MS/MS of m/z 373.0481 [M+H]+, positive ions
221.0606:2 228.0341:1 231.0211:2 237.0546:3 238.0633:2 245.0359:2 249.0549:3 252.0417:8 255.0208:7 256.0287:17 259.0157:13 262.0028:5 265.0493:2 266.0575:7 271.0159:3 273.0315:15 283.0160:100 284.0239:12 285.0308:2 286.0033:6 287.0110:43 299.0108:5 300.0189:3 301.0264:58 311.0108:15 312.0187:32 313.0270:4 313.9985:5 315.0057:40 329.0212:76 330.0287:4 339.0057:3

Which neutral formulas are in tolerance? C20H9ClN4O2 (-1.6 ppm), C11H11ClFN8O2P (-1.9 ppm), C19H13ClO6 (+2.0 ppm); 98 CHNOPSFCl formulas within 5 ppm
Assigned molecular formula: C19H13ClO6
Fragment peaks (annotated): 329.0212 C17H10ClO5+, 315.0057 C16H8ClO5+, 301.0264 C16H10ClO4+, 287.0110 C15H8ClO4+, 283.0160 C16H8ClO3+
Suggested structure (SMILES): COc1c(Cl)ccc2oc3cc4c(c(OC)c3c(=O)c12)C1C=COC1O4
Annotated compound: Austocystin A
In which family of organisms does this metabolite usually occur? Trichocomaceae
Which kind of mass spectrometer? Orbitrap ID-X
CE: 60% (normalized)
